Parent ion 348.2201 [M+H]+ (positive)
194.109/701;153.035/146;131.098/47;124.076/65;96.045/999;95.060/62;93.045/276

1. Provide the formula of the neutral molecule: C18H26FN5O
2. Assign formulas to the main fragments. 194.109 C10H13FN3+, 96.045 C5H6NO+, 93.045 C5H5N2+
3. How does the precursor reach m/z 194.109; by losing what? C8H14N2O
4. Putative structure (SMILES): CCc1noc(C)c1CN(C)CC1CC(F)CN1Cc1cncnc1
5. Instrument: Bruker timsTOF Pro 2
6. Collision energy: 40 eV
7. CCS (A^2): 176.8
